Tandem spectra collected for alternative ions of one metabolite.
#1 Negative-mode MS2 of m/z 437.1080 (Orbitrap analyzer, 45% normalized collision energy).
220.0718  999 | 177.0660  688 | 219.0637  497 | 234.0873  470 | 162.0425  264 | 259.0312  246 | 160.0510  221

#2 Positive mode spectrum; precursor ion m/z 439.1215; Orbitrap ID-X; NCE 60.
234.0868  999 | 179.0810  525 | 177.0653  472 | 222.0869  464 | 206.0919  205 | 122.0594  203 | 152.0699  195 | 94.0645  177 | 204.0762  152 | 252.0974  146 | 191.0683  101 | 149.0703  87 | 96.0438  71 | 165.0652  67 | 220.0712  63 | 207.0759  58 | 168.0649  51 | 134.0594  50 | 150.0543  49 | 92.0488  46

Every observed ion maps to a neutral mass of 438.1153 from 437.1080 as [M-H]-, 438.1142 from 439.1215 as [M+H]+.
1. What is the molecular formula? C19H17F3N4O5
2. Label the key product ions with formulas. from the [M+H]+ precursor, 234.0868 C11H12N3O3+, 222.0869 C10H12N3O3+, 206.0919 C10H12N3O2+, 152.0699 C8H10NO2+, 122.0594 C7H8NO+
3. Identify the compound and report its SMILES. c12c(OC)c(C)cnc1n(C)c(=O)n(CC(=O)Nc1ccc(OC(F)(F)F)cc1)c2=O
